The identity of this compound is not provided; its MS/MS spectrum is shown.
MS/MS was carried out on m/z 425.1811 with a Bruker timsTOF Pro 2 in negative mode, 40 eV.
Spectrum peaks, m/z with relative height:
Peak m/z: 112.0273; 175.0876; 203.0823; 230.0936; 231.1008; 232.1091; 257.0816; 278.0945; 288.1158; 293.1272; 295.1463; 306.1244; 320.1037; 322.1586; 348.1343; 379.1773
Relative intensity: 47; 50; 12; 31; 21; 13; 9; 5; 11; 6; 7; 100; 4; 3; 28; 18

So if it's [M+HCOO]-, the molecule itself is 425.1811 - 44.9982 = 380.1829 Da.
Mass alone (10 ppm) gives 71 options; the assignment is C21H24N4O3, error -5.1 ppm, RDBE 12.
Taking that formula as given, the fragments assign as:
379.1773 C21H23N4O3-, loss of formic acid from the adduct (CH2O2)
348.1343 C20H18N3O3-, loss of C2H7NO2
306.1244 C18H16N3O2-, loss of C4H9NO3
232.1091 C12H14N3O2-, loss of C10H11NO3
230.0936 C12H12N3O2-, loss of C10H13NO3
203.0823 C11H11N2O2-, loss of C11H14N2O3
175.0876 C10H11N2O-, loss of C12H14N2O4
Top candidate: 2-[N-benzyl-1-(1-methyl-4-oxo-2,3,4,5-tetrahydro-1H-1,5-benzodiazepin-7-yl)formamido]-N-methylacetamide, C21H24N4O3, SMILES c1(CN(CC(=O)NC)C(=O)c2ccc3c(c2)NC(=O)CCN3C)ccccc1
